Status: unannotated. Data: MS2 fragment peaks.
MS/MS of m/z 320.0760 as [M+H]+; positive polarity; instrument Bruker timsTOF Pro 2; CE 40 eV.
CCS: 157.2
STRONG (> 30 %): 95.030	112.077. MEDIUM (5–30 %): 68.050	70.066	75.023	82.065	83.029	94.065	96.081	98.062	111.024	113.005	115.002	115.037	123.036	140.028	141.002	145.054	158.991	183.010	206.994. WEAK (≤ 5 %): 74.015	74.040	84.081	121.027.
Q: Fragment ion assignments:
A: 206.994 C7H5F2O3S+; 112.077 C6H10NO+; 96.081 C6H10N+; 70.066 C4H8N+; 68.050 C4H6N+
Q: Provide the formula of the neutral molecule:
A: C13H15F2NO4S
Q: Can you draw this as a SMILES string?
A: C1CC12COCCN2S(=O)(=O)c1ccccc1OC(F)F
